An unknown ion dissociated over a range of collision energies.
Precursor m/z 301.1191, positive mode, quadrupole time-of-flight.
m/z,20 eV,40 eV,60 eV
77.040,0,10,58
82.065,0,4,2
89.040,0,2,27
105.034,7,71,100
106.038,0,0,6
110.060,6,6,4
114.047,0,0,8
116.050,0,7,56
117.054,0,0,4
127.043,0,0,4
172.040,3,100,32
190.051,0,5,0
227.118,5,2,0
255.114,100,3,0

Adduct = [M+H]+
Formula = C16H16N2O4
Smiles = O=C(O)C1CCCCN1C(=O)c1cc(-c2ccccc2)on1
Name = (2R)-1-(5-phenyl-1,2-oxazole-3-carbonyl)piperidine-2-carboxylic acid
